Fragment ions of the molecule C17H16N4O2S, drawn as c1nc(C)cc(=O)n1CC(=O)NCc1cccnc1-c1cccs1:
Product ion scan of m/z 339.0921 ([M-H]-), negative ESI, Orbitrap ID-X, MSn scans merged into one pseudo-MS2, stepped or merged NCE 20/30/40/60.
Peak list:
Short, below 5%: 41.0144,83.0248
Medium, 5-30%: 41.0031 [C2HO-],41.9983 [CNO-],93.0456 [C5H5N2-],123.0561 [C6H7N2O-],160.0224 [C9H6NS-],215.0282 [C11H7N2OS-],339.0919 [C17H15N4O2S-]
Tall, above 30% of base peak: 109.0408 [C5H5N2O-]
